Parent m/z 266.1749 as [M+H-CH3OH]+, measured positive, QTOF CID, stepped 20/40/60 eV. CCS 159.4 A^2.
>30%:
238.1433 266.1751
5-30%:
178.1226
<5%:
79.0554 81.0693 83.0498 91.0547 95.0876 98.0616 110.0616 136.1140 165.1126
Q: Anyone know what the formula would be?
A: C16H27NO4
Q: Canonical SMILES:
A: COCCC1(C(=O)N2CCCC(CCC(=O)O)C2)CCC1
